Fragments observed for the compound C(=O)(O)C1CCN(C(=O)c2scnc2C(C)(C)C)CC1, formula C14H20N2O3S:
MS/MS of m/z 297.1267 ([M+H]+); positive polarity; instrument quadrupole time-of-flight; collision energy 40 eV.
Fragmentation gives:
HIGH:
128.0708	297.1267
MID:
67.0542	82.0649	84.0807	110.0604	112.0216	142.0690	152.0169	156.0652	168.0489	241.0651
